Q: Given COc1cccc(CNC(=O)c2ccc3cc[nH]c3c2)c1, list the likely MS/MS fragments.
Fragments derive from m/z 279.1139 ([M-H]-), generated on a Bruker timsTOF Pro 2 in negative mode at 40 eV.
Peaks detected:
114.036 Th / 9 [C8H4N-]
115.043 Th / 100 [C8H5N-]
116.050 Th / 52 [C8H6N-]
120.045 Th / 10 [C7H6NO-]
143.038 Th / 9 [C9H5NO-]
263.082 Th / 6 [C16H11N2O2-]
279.115 Th / 3 [C17H15N2O2-]
Collision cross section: 171.1
